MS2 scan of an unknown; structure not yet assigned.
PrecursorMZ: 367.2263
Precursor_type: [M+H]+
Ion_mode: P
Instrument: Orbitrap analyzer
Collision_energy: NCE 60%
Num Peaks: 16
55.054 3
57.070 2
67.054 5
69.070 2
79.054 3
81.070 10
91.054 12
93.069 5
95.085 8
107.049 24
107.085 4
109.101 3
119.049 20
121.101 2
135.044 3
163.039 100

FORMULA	C24H30O3
SMILES	CC(C)=CCCC(C)=CCCC(C)=CCOc1ccc2ccc(=O)oc2c1
NAME	Umbelliprenin
